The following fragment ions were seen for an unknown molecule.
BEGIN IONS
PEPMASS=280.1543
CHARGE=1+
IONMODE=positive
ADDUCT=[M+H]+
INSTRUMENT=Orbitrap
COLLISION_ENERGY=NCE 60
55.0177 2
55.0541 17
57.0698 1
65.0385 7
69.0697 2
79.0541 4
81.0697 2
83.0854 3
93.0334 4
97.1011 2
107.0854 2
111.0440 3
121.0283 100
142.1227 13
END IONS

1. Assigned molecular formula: C15H21NO4
2. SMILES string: O=C(O)CCCCCCCNC(=O)c1ccccc1O
3. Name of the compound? Salcaprozic acid
